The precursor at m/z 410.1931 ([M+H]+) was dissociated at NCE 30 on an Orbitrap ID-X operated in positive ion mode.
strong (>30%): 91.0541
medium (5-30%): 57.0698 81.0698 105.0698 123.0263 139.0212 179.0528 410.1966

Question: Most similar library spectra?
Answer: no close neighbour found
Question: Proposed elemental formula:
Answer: C20H31N3O2S2
Question: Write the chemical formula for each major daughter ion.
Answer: 139.0212 C7H7OS+, 123.0263 C7H7S+, 91.0541 C7H7+
Question: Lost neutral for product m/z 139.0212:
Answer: C13H25N3OS
Question: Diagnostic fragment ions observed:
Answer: 91.0541 = benzyl/tropylium; 57.0698 = butyl cation
Question: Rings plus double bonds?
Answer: 7
Question: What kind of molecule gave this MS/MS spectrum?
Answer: Benzenesulfonamides
Question: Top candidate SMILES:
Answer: CCCCCCCCCCCCc1ccc(S(=O)(=O)Nc2nncs2)cc1
